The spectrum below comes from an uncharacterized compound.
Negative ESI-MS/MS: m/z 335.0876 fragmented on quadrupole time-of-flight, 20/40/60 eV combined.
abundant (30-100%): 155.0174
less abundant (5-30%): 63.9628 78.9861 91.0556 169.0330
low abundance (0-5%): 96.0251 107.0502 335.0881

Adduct [M-H]- -> M = 335.0876 + 1.0073 = 336.0949 Da
Formula: C16H17FN2O3S, +1.4 ppm, RDBE 9 (one of 93 candidates at 10 ppm).
Fragment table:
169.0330 C8H9O2S-, loss of C8H7FN2O
155.0174 C7H7O2S-, loss of C9H9FN2O
91.0556 C7H7-, loss of C9H9FN2O3S
78.9861 CH3O2S-, loss of C15H13FN2O
63.9628 O2S-, loss of C16H16FN2O
Annotated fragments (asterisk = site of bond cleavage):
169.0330 *CS(=O)(=O)c1ccc(C)cc1
155.0174 *S(=O)(=O)c1ccc(C)cc1
91.0556 *c1ccc(C)cc1
78.9861 *CS(*)(=O)=O
Confirmed: S(=O)(=O)(CC(C)NC(=O)c1ccncc1F)c1ccc(C)cc1 (C16H17FN2O3S).
